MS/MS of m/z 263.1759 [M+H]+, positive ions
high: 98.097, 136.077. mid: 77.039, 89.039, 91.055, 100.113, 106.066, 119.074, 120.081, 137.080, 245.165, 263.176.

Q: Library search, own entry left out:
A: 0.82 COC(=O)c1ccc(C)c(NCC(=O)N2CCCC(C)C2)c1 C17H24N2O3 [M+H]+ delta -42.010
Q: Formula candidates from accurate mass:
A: C15H22N2O2 (+1.9 ppm), C12H23FN2O3 (-2.5 ppm), C14H27ClO2 (-5.1 ppm), C10H23ClN6 (+5.2 ppm), C8H19FN8O (+7.8 ppm); 7 CHNOPSFCl formulas within 10 ppm
Q: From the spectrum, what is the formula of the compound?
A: C15H22N2O2
Q: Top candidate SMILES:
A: O=C(CNc1cccc(CO)c1)N1CCCCCC1
Q: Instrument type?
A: Bruker timsTOF Pro 2
Q: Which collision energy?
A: stepped 20/40/60 eV
Q: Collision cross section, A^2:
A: 166.1
